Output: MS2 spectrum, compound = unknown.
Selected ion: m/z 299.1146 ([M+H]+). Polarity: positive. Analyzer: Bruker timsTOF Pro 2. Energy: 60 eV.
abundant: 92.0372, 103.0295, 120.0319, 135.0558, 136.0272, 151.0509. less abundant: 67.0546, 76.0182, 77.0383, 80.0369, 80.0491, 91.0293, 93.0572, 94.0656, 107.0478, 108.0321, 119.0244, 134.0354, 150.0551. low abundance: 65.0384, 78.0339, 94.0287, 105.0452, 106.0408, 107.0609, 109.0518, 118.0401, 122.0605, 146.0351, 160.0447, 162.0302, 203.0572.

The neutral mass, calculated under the [M+H]+ assumption, is 299.1146 - 1.0073 = 298.1073 Da.
Entry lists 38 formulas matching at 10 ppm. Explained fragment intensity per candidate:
C12H15FN4O4 -1.4 ppm, 99%
C15H14N4O3 +2.5 ppm, 100%
C10H15ClN8O +5.3 ppm, 100%
C9H15N8O2P +5.9 ppm, 100%
C12H18N4O3S -8.8 ppm, 99%
Rather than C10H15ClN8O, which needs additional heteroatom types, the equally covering C15H14N4O3 is selected (+2.5 ppm, RDBE 11).
Main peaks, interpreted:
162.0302 C7H4N3O2+, loss of C8H11NO
134.0354 C6H4N3O+, loss of C9H11NO2
107.0478 C7H7O+, loss of C8H8N4O2
106.0408 C5H4N3+, loss of C10H11NO3
94.0656 C6H8N+, loss of C9H7N3O3
93.0572 C6H7N+, loss of C9H8N3O3
80.0491 C5H6N+, loss of C10H9N3O3
78.0339 C5H4N+, loss of C10H11N3O3
76.0182 C5H2N+, loss of C10H13N3O3
Observed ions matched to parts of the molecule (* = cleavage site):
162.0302 *Oc1ccc(-c2noc(*)n2)cn1
80.0491 *c1ccc(*)nc1
78.0339 *c1ccc(*)nc1
76.0182 *c1ccc(*)nc1
Final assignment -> 3-[3-(6-methoxypyridin-3-yl)-1,2,4-oxadiazol-5-yl]-4,5,6,7-tetrahydro-1,2-benzoxazole, C15H14N4O3, COc1ccc(-c2noc(-c3noc4c3CCCC4)n2)cn1
